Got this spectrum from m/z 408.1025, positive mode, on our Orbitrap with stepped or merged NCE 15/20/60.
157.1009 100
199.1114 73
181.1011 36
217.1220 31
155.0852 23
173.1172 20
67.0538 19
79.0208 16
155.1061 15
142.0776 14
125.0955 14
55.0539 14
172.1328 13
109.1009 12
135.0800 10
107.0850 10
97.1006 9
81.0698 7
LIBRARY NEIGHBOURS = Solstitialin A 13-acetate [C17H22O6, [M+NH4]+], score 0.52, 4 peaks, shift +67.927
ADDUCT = [M+H]+
CANDIDATE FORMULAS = C14H17N9O2S2 (+1.4 ppm), C20H22ClNO4S (-1.4 ppm), C17H17N3O9 (-3.1 ppm), C11H15F2N9O4S (+4.0 ppm); 96 CHNOPSFCl formulas within 5 ppm
FORMULA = C20H22ClNO4S
SMILES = Cc1ccc2c(c1CCC(=O)O)CCC(NS(=O)(=O)c1ccc(Cl)cc1)C2
NAME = terutroban
